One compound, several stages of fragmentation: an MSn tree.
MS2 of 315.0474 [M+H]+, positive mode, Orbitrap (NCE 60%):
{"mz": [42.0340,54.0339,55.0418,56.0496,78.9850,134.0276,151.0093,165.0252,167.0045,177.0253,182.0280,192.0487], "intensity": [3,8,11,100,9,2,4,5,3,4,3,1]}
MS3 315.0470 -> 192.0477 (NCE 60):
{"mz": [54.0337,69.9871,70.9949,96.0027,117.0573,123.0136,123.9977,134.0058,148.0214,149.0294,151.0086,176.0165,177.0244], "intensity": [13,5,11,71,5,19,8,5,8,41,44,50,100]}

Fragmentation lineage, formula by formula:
C12H15N2O4S2+ -(C2H5NO3S)-> C10H10NOS+
Question: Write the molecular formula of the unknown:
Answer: C12H14N2O4S2
Question: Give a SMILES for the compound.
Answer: COc1cccc2sc(OC3CN(S(C)(=O)=O)C3)nc12
